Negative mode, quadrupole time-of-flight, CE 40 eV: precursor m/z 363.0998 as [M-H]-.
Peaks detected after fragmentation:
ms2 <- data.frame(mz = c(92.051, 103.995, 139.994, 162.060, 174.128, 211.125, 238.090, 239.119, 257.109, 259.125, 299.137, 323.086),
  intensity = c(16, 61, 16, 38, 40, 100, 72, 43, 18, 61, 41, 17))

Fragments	323.086 C15H16FN2O3S-, 238.090 C12H16NO2S-, 162.060 C6H12NO2S-, 103.995 C3F2NO-
Formula	C15H19F3N2O3S
Rdbe	6
Groups	amide, sulfonamide, benzene ring, trifluoromethyl
Name	4-(cyclohexylsulfamoyl)-N-(2,2,2-trifluoroethyl)benzamide
Smiles	C1CCCCC1NS(=O)(=O)c1ccc(C(=O)NCC(F)(F)F)cc1
